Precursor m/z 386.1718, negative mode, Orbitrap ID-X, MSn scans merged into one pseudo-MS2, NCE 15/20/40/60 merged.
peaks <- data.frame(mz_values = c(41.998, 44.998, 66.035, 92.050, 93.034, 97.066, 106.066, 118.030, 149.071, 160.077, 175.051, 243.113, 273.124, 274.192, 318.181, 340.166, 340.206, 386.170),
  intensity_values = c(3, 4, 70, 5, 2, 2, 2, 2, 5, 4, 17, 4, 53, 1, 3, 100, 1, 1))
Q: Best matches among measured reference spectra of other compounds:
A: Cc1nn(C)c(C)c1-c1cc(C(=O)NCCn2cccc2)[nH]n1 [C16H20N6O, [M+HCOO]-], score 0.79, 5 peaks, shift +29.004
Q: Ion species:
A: [M+HCOO]-
Q: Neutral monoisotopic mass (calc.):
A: 341.1739
Q: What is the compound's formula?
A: C19H23N3O3
Q: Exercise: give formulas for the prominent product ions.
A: 340.166 C19H22N3O3-, 273.124 C15H17N2O3-, 66.035 C4H4N-
Q: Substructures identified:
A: amide; benzene ring
Q: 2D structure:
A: CNC(=O)c1cccc(NC(=O)CC2(n3cccc3)CCOCC2)c1
